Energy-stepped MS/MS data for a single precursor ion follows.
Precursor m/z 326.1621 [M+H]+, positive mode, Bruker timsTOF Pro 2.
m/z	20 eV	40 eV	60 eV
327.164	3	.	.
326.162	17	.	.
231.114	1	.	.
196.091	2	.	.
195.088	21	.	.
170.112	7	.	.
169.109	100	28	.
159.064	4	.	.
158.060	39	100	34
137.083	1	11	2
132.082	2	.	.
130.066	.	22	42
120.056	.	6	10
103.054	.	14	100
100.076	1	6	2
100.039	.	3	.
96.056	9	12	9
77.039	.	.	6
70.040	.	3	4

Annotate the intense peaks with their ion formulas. 195.088 C8H11N4O2+; 169.109 C7H13N4O+; 158.060 C10H8NO+; 137.083 C6H9N4+; 130.066 C9H8N+; 120.056 C6H6N3+; 96.056 C4H6N3+
Molecular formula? C17H19N5O2
Tentative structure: COC1CC(c2ncn[nH]2)N(C(=O)c2cc3ccc(C)cc3[nH]2)C1
